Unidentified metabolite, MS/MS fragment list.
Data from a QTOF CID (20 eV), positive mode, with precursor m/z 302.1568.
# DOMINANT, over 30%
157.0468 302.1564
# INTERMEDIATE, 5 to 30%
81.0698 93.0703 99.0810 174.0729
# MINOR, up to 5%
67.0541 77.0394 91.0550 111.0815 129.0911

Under [M+H]+, neutral M equals 302.1568 - 1.0073 = 301.1495 Da.
Against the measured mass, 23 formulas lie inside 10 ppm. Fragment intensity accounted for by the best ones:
C10H19N7O4 -1.1 ppm, 100%
C15H21F2NO3 +1.9 ppm, 100%
C11H20FN7S +3.4 ppm, 83%
C15H24FNO2S -5.5 ppm, 86%
C18H20FNO2 +5.7 ppm, 100%
While C15H21F2NO3 and C10H19N7O4 explain an equal share of the peaks, the assignment goes to C15H21F2NO3 (+1.9 ppm, RDBE 5).
Explained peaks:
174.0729 C8H10F2NO+, loss of C7H12O2
157.0468 C8H7F2O+, loss of C7H15NO2
111.0815 C7H11O+, loss of C8H11F2NO2
99.0810 C6H11O+, loss of C9H11F2NO2
93.0703 C7H9+, loss of C8H13F2NO3
81.0698 C6H9+, loss of C9H13F2NO3
Pieces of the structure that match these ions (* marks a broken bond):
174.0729 *NCc1ccc(OC(F)F)cc1
157.0468 *Cc1ccc(OC(F)F)cc1
111.0815 *CCC1(*)CCOCC1
99.0810 *CC1(*)CCOCC1
Record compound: 2-[4-({[4-(difluoromethoxy)phenyl]methyl}amino)oxan-4-yl]ethan-1-ol [C15H21F2NO3] OCCC1(NCc2ccc(OC(F)F)cc2)CCOCC1
